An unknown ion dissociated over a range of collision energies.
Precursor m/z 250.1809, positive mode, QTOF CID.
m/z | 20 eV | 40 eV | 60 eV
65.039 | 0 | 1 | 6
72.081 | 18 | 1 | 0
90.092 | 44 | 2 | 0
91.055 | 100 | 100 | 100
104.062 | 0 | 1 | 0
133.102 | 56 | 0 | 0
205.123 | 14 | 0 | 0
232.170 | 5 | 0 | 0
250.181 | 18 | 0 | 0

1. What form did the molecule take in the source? [M+H]+
2. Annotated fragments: 205.123 C13H17O2+, 133.102 C10H13+, 91.055 C7H7+, 90.092 C4H12NO+, 72.081 C4H10N+
3. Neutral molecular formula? C15H23NO2
4. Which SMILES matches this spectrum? CCCC(C(=O)N(CC)CCO)c1ccccc1
